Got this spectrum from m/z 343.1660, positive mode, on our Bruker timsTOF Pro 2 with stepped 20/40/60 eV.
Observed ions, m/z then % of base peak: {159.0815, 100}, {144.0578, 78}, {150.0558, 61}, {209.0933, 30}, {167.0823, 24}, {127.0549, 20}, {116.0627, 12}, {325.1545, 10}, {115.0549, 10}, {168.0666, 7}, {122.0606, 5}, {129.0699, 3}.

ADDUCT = [M+H]+
FORMULA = C19H22N2O4
SMILES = COc1cccc(C2CC(O)CN2C(=O)c2coc(CC3CC3)n2)c1
